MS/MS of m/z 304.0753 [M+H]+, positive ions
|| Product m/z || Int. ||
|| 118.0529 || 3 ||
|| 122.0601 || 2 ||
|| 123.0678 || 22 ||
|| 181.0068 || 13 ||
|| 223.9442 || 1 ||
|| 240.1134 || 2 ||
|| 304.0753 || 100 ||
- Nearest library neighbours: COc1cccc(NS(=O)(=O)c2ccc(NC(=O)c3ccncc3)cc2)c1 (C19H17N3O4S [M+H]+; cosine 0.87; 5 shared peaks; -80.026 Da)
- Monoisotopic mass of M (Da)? 303.0678
- Predicted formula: C14H13N3O3S
- Assign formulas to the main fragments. 181.0068 C7H5N2O2S+, 123.0678 C7H9NO+, 118.0529 C7H6N2+
- Contained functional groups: methoxy, aniline nitrogen, sulfonamide, benzene ring, pyridine
- 2D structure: O=S(=O)(Nc1ccccc1OC)c1c[nH]c2ncccc12
- MS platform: Orbitrap ID-X
- Collision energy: NCE 20%
